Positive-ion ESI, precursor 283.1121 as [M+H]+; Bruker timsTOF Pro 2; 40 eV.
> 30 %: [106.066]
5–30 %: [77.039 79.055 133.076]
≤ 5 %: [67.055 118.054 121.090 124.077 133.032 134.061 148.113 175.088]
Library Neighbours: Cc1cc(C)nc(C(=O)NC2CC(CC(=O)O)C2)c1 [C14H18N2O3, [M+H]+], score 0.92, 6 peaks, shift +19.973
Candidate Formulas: C12H23ClO3S (-2.9 ppm), C13H18N2O3S (+3.6 ppm), C10H22N2O3S2 (-8.4 ppm), C8H16F2N6OS (-9.3 ppm); 31 CHNOPSFCl formulas within 10 ppm
Formula: C13H18N2O3S
Fragments: 134.061 C8H8NO+; 133.076 C8H9N2+; 106.066 C7H8N+; 77.039 C6H5+
Smiles: CCc1ccnc(C(=O)NC2CCCS(=O)(=O)C2)c1
